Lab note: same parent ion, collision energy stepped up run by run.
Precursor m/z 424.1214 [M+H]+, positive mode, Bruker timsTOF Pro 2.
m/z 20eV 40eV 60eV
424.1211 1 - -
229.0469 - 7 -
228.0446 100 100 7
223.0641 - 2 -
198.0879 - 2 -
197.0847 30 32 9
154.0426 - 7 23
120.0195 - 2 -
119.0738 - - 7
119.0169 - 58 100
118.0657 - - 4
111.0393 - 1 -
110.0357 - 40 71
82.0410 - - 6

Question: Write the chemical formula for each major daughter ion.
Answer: 197.0847 C10H14ClN2+, 154.0426 C8H9ClN+, 119.0169 C4H7O2S+, 110.0357 C4H4N3O+
Question: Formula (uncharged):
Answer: C18H22ClN5O3S
Question: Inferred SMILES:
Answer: O=C(Nc1ccnn1C1CCS(=O)(=O)C1)N1CCN(c2cccc(Cl)c2)CC1
